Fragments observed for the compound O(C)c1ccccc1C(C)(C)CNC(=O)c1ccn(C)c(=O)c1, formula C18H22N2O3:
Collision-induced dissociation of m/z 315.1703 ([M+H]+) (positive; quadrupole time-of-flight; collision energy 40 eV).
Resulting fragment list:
- HIGH (above 30% of base peak): 153.066; 136.040; 121.065; 109.052; 108.045; 91.054
- MID (5-30%): 167.082; 165.066; 135.081; 125.071; 105.070; 93.070; 80.050; 78.034
- LOW (below 5%): 149.096; 84.045
CCS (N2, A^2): 175.8
